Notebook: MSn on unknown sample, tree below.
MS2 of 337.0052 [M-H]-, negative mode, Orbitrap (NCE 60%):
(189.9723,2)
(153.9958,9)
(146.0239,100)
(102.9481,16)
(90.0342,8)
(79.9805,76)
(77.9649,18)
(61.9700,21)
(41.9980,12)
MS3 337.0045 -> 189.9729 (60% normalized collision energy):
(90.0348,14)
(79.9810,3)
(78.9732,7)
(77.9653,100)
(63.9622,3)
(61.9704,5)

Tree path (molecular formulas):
C14H10ClN2O4S- -(C8H5NO2)-> C6H5ClNO2S-
Q: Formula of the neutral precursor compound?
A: C14H11ClN2O4S
Q: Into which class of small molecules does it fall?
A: Organoheterocyclic compounds > Isoindoles and derivatives > Isoindolines
Q: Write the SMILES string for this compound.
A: NS(=O)(=O)c1cc(C2(O)NC(=O)c3ccccc32)ccc1Cl
Q: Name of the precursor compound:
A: chlorthalidone
